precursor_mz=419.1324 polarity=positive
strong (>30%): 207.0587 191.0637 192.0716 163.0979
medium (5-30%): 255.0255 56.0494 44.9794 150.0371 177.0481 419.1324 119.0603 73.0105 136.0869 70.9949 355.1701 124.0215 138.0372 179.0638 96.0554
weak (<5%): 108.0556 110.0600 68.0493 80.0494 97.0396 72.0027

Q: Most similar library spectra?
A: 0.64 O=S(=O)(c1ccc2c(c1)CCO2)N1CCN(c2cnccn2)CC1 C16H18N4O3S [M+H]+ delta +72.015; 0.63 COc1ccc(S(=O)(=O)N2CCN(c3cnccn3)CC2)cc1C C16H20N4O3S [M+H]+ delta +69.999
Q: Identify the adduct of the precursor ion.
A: [M+H]+
Q: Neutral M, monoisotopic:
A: 418.1246
Q: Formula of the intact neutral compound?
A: C18H22N6O2S2
Q: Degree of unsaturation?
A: 11
Q: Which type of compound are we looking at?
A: Diazinanes / Piperazines
Q: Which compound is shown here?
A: 2-(4-{[1,2-dimethyl-5-(4-methyl-1,3-thiazol-2-yl)-1H-pyrrol-3-yl]sulfonyl}piperazin-1-yl)pyrimidine
Q: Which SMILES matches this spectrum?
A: Cc1csc(-c2cc(S(=O)(=O)N3CCN(c4ncccn4)CC3)c(C)n2C)n1
Q: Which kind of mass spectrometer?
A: Orbitrap ID-X, MSn scans merged into one pseudo-MS2
Q: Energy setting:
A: stepped or merged NCE 20/30/40/60
